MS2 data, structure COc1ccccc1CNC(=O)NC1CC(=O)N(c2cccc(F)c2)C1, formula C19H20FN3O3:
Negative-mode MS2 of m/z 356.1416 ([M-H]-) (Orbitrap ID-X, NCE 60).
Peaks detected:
41.998 <100> 176.051 <26> 177.046 <16> 52.019 <12> 151.068 <11>
